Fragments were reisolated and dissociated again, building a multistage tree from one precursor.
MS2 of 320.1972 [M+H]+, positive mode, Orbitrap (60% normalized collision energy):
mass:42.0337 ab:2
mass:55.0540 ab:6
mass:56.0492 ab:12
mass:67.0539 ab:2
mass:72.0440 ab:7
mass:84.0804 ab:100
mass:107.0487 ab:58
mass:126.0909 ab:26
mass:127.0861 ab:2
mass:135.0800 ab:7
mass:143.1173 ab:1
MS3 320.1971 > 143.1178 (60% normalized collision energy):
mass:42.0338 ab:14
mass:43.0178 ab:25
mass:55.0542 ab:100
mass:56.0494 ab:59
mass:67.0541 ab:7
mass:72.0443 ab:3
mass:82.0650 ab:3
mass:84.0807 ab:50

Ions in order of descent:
C17H26N3O3+ -(C10H11NO2)-> C7H15N2O+
Which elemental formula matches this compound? C17H25N3O3. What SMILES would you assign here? CC(=O)N1CCC(NC(=O)NC(C)Cc2ccc(O)cc2)CC1. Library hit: 1-(1-acetylpiperidin-4-yl)-3-[1-(4-hydroxyphenyl)propan-2-yl]urea.
